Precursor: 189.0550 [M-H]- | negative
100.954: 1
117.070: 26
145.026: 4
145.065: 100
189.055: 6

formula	C11H10O3
precursor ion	C11H9O3-
neutral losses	CO2 (carbon dioxide) to 145.065
smiles	CCc1c(C(=O)O)oc2ccccc12
instrument	Orbitrap ID-X
collision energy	NCE 20
